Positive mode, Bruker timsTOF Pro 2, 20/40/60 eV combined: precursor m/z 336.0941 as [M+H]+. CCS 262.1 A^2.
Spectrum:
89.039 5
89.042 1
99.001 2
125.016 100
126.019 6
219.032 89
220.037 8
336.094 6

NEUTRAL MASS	335.0859
PRECURSOR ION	C16H19ClN3OS+
FRAGMENTS	219.032 C11H8ClN2O+; 125.016 C7H6Cl+; 89.039 C7H5+
DIAGNOSTIC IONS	125.016 = chlorobenzyl
FORMULA	C16H18ClN3OS
RDBE	9
GROUPS	amide; thioether; benzene ring; pyrazole; aryl chloride
SMILES	O=C(NC1CCSCC1)c1cnn(Cc2ccccc2Cl)c1
